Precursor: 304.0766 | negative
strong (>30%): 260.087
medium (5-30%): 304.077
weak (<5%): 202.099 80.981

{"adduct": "[M-H]-", "formula": "C14H15N3O3S", "fragments": "260.087 C13H14N3OS-", "groups": "carboxylic acid; amide; thiophene; pyrazole", "smiles": "O=C(O)c1csc(NC(=O)c2ccnn2C2CCCC2)c1", "instrument": "Bruker timsTOF Pro 2", "collision_energy": "20 eV", "ccs": "173.0"}
